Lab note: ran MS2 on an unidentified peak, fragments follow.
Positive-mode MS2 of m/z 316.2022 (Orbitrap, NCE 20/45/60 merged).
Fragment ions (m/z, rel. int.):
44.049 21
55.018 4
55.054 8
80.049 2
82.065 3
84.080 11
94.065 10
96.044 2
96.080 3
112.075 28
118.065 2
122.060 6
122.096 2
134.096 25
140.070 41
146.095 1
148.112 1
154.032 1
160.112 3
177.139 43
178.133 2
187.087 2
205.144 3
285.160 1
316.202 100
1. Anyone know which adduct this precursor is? [M+H]+
2. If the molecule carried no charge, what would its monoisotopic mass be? 315.1947
3. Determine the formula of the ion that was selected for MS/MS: C18H26N3O2+
4. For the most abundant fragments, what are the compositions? 177.139 C11H17N2+; 140.070 C7H10NO2+; 134.096 C9H12N+; 112.075 C6H10NO+; 94.065 C6H8N+; 84.080 C5H10N+; 55.054 C4H7+; 44.049 C2H6N+
5. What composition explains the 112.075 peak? C6H10NO+
6. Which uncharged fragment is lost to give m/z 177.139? C7H9NO2
7. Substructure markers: 84.080 = tetrahydropyridinium (piperidine type)
8. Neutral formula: C18H25N3O2
9. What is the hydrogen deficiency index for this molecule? 8
10. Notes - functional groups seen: amide; lactam; pyridine; piperidine
11. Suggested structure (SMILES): CN1CCC(C(=O)N2CCC(Cc3cccnc3)CC2)CC1=O
